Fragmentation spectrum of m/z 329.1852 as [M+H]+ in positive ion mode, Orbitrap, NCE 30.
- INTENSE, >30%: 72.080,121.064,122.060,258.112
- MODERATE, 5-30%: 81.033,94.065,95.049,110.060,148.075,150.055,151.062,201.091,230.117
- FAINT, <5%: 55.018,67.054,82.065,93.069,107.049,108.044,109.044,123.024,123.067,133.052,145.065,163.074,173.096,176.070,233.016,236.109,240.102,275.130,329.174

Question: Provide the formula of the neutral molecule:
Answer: C19H24N2O3
Question: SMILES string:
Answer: Cc1ccc(OCC(=O)NCC(c2ccco2)N2CCCC2)cc1
